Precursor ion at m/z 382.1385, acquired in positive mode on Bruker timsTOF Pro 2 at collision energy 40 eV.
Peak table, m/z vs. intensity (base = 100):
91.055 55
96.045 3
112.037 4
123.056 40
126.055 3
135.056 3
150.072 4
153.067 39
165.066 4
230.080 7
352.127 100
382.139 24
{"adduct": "[M+H]+", "formula": "C18H18F3N3O3", "smiles": "N(Cc1ccccc1)(CC(F)(F)F)C(=O)Cn1cnc2c(c1=O)COCC2"}
